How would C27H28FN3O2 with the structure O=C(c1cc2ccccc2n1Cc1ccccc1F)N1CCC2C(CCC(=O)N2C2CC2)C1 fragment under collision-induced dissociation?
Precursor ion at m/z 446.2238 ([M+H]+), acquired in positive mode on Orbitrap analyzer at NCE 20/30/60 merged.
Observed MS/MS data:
MAJOR (> 30 %): 109.0445 [C7H6F+], 252.0818 [C16H11FNO+]. MODERATE (5–30 %): 96.0805 [C6H10N+], 152.1069 [C9H14NO+], 193.0971 [C10H13N2O2+], 221.1286 [C12H17N2O2+], 232.0757 [C16H10NO+], 234.0713 [C16H9FN+], 235.0790 [C16H10FN+], 251.0739 [C16H10FNO+], 292.1132 [C19H15FNO+]. MINOR (≤ 5 %): 82.0649 [C5H8N+], 123.0237, 166.0863 [C9H12NO2+], 197.0757, 204.0805 [C15H10N+], 224.0869 [C15H11FN+], 264.1181, 446.2225 [C27H29FN3O2+].
